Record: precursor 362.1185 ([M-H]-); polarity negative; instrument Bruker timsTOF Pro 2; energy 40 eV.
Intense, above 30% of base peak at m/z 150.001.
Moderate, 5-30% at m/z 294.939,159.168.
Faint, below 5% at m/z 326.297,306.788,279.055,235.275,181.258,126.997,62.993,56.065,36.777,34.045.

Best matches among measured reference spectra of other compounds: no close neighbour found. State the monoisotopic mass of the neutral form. 363.1253. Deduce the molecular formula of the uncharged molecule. C17H21N3O4S. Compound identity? methyl 4-(1-{[2-(furan-2-yl)-1,3-thiazol-5-yl]formamido}ethyl)piperidine-1-carboxylate. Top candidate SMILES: COC(=O)N1CCC(C(C)NC(=O)c2cnc(-c3ccco3)s2)CC1.
